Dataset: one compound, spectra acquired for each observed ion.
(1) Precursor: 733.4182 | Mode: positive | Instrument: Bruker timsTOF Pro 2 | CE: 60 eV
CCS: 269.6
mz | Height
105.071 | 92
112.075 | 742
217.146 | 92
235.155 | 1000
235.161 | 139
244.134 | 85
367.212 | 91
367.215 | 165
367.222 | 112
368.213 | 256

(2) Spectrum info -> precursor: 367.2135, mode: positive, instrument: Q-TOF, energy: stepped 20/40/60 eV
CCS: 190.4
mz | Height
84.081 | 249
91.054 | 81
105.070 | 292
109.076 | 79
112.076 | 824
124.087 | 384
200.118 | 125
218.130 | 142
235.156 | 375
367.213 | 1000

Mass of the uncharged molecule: 366.2055 from 733.4182 as [2M+H]+, 366.2062 from 367.2135 as [M+H]+.
{"formula": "C21H26N4O2", "fragments": "from the [2M+H]+ precursor, 367.212 C21H27N4O2+, 235.155 C12H19N4O+, 217.146 C12H17N4+, 112.075 C6H10NO+, 105.071 C8H9+", "smiles": "O=C(CCc1ccccc1)N1CCC(C(=O)N2CCc3[nH]ncc3C2)CC1"}
